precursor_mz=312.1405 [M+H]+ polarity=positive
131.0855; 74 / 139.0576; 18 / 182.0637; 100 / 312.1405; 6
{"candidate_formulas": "C10H21N3O8 (+1.2 ppm), C11H25N3O3S2 (-1.6 ppm), C19H18FNO2 (+3.4 ppm), C19H21NOS (-3.7 ppm), C11H23ClFN5S (-4.7 ppm); 18 CHNOPSFCl formulas within 5 ppm", "formula": "C19H21NOS", "smiles": "O=C(NC1CCCc2ccccc21)c1csc2c1CCCC2", "instrument": "Orbitrap ID-X", "collision_energy": "NCE 20"}
